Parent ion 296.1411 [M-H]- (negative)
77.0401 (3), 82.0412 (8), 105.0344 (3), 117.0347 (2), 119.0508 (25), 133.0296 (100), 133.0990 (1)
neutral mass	297.1477
formula	C17H19N3O2
precursor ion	C17H18N3O2-
fragments	133.0296 C8H5O2-; 119.0508 C8H7O-; 82.0412 C3H4N3-; 77.0401 C6H5-
name	N-[1-(1-cyclopropylethyl)-1H-pyrazol-5-yl]-2,3-dihydro-1-benzofuran-3-carboxamide
smiles	CC(C1CC1)n1nccc1NC(=O)C1COc2ccccc21
instrument	Bruker timsTOF Pro 2
collision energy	40 eV
ccs	172.0
